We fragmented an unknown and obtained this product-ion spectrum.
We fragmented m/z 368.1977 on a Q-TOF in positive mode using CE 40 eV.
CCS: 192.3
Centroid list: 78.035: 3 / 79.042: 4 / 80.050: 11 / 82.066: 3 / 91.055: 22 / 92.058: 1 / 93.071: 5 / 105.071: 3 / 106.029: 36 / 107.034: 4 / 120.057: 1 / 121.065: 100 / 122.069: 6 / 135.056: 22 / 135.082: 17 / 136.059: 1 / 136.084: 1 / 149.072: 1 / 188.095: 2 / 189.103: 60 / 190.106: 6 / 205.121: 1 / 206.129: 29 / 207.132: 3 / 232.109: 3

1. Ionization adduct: [M+H]+
2. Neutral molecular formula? C21H25N3O3
3. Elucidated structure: COc1ccccc1CCC(=O)NC1CCN(C(=O)c2ccncc2)CC1
